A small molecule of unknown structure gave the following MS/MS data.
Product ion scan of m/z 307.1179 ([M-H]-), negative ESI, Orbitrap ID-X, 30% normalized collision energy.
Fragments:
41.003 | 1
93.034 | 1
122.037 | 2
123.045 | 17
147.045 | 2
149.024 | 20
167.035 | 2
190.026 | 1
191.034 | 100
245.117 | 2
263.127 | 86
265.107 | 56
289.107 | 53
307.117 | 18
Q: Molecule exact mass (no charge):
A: 308.1260
Q: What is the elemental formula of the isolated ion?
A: C16H19O6-
Q: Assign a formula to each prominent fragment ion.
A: 289.107 C16H17O5-; 265.107 C14H17O5-; 263.127 C15H19O4-
Q: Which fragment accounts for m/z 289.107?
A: C16H17O5-
Q: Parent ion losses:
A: H2O (water) to 289.107, CO2 (carbon dioxide) to 263.127
Q: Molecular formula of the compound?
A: C16H20O6
Q: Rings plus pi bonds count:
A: 7
Q: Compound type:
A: Phenylpropanoids and polyketides / Macrolides and analogues
Q: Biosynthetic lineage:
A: Polyketides / Macrolides
Q: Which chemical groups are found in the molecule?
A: lactone, ketone, phenol, alcohol, benzene ring
Q: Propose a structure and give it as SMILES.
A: CC1CCCC(O)CC(=O)c2c(O)cc(O)cc2CC(=O)O1
Q: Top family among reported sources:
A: Pleosporaceae
